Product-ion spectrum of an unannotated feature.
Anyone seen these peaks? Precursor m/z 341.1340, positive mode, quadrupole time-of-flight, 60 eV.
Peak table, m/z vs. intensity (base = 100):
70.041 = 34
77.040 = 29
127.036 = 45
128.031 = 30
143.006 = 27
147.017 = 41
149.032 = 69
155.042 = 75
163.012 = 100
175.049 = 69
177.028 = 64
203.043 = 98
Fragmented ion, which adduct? [M+H]+. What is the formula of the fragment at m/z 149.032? C5H4F3N2+. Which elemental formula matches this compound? C14H15F3N6O. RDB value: 9. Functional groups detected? amide; pyrazole; trifluoromethyl. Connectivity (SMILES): O=C(NCC1(n2cncn2)CC1)c1cc(C(F)(F)F)nn1C1CC1.
